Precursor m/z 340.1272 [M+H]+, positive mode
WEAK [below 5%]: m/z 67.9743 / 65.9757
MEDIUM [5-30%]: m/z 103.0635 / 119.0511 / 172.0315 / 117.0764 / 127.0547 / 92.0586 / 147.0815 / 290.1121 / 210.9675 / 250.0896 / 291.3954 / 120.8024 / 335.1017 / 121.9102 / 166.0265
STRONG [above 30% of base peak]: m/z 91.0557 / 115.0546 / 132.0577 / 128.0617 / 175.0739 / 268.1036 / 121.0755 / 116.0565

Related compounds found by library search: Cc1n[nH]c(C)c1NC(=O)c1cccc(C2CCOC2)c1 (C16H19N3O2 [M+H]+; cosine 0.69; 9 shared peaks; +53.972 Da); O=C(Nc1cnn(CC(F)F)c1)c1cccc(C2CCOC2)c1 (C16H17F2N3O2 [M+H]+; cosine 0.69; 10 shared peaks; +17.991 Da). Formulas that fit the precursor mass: C16H16F3N3O2 (+1.4 ppm), C19H15F2N3O (+4.7 ppm), C8H21ClF3N7S (-6.1 ppm), C11H23ClN5O3P (-8.2 ppm); 65 CHNOPSFCl formulas within 10 ppm. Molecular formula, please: C16H16F3N3O2. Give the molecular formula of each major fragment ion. 268.1036 C13H13F3N3+, 172.0315 C6H4F2N3O+, 128.0617 C5H7FN3+, 127.0547 C10H7+, 115.0546 C9H7+. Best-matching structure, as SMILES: Cn1ncc(NC(=O)c2cccc(C3CCOC3)c2)c1C(F)(F)F. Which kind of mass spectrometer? Bruker timsTOF Pro 2. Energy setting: 60 eV.
